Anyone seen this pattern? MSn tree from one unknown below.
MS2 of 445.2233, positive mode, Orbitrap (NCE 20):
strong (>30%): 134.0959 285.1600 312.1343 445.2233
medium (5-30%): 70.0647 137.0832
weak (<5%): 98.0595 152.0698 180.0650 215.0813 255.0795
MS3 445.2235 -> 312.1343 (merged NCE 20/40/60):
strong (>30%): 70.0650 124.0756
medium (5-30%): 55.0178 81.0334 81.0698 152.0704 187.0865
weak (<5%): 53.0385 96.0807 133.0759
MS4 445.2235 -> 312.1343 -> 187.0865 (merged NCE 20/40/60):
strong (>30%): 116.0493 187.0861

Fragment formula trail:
C26H29N4O3+ -(C9H11N)-> C17H18N3O3+ -(C6H7NO2)-> C11H11N2O+
ADDUCT: [M+H]+
FORMULA: C26H28N4O3
SMILES: Cc1ccc(-c2noc(C3CCCN3C(=O)C3CC(=O)N(c4ccc(C)c(C)c4)C3)n2)cc1
NAME: 1-(3,4-DIMETHYLPHENYL)-4-{2-[3-(4-METHYLPHENYL)-1,2,4-OXADIAZOL-5-YL]PYRROLIDINE-1-CARBONYL}PYRROLIDIN-2-ONE
